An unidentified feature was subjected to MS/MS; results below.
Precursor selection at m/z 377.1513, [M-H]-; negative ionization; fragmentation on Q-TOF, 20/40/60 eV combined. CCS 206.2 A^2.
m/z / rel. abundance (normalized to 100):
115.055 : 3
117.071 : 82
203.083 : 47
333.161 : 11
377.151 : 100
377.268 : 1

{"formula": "C22H22N2O4", "groups": "carboxylic acid; amide; lactam; benzene ring; pyrrolidine", "smiles": "O=C(O)C1CN(C(=O)c2ccc(N3CCCC3=O)cc2)CC1c1ccccc1"}
